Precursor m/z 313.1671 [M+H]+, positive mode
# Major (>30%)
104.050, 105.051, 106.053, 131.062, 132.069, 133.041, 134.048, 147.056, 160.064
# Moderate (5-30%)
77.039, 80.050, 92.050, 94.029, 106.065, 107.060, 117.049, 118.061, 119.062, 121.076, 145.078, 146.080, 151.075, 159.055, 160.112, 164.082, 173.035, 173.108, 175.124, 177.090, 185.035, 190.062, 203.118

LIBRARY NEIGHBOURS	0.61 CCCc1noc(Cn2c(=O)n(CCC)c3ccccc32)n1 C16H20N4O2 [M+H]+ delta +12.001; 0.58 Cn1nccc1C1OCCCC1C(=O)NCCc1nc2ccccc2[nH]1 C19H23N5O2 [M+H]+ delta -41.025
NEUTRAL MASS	312.1586
FORMULA	C17H20N4O2
FRAGMENTS	160.064 C9H8N2O+; 147.056 C8H7N2O+; 134.048 C7H6N2O+; 133.041 C7H5N2O+; 132.069 C8H8N2+; 131.062 C8H7N2+; 106.053 C6H6N2+; 104.050 C7H6N+
SMILES	NC(=O)c1ccc(NC(=O)c2ccc[nH]2)cc1N1CCCCC1
INSTRUMENT	Bruker timsTOF Pro 2
COLLISION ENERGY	60 eV
CCS	183.5
